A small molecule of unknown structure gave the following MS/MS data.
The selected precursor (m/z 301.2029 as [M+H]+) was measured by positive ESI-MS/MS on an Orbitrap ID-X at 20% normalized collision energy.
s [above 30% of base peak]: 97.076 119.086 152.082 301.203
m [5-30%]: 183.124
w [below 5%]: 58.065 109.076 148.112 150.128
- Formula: C17H24N4O
- Elucidated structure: Cc1ccc(C(C)N(C)C(=O)NCc2cc(C)nn2C)cc1
